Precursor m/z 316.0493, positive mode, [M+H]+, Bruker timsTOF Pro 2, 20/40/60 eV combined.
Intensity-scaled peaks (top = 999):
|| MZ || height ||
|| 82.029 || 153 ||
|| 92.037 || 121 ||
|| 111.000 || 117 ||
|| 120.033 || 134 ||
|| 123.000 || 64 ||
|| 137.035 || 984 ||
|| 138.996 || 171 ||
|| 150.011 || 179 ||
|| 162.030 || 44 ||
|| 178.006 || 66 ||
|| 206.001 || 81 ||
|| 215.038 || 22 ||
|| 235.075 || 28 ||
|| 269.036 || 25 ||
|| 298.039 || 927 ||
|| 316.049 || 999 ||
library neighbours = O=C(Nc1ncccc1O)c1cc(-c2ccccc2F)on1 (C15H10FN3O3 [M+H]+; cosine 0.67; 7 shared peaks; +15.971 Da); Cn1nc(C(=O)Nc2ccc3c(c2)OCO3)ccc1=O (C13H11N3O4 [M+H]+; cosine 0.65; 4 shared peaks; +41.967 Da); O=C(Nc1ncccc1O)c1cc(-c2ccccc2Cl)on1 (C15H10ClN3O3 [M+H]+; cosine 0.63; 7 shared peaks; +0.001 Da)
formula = C15H10ClN3O3
smiles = O=C(Nc1cnccc1O)c1cc(-c2cccc(Cl)c2)on1
